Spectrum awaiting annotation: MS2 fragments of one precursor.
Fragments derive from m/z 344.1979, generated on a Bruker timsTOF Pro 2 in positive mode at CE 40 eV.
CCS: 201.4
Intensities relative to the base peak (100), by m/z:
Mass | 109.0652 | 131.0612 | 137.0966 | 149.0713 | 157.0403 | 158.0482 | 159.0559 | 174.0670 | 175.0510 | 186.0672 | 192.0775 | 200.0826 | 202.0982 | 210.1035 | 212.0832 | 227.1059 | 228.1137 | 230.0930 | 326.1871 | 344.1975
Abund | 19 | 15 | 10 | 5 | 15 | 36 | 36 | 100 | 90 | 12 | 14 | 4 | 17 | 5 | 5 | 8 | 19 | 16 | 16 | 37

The [M+H]+ assignment implies a neutral mass of 344.1979 - 1.0073 = 343.1906 Da.
With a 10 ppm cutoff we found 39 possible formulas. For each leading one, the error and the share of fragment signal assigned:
C19H25N3O3 +3.0 ppm, 100%
C15H29F3NO2P +5.3 ppm, 85%
C16H27ClFN5 -9.6 ppm, 58%
Fragment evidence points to C19H25N3O3; deviation +3.0 ppm, 9 rings plus double bonds.
Fragment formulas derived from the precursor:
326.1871 C19H24N3O2+, loss of water (H2O)
230.0930 C12H12N3O2+, loss of C7H14O
228.1137 C13H14N3O+, loss of C6H12O2
202.0982 C11H12N3O+, loss of C8H14O2
175.0510 C9H7N2O2+, loss of C10H19NO
174.0670 C9H8N3O+, loss of C10H18O2
159.0559 C9H7N2O+, loss of C10H19NO2
158.0482 C9H6N2O+, loss of C10H20NO2
109.0652 C7H9O+, loss of C12H17N3O2
Substructure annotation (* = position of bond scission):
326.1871 *Cc1nc2cc(C(=O)NC3CCOC4(CCCCC4)C3)ccc2[nH]1
175.0510 *C(=O)c1ccc2[nH]c(CO)nc2c1
174.0670 *Cc1nc2cc(C(=O)N*)ccc2[nH]1
159.0559 *Cc1nc2cc(C(*)=O)ccc2[nH]1
Taken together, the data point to O=C(NC1CCOC2(CCCCC2)C1)c1ccc2[nH]c(CO)nc2c1 (C19H25N3O3).
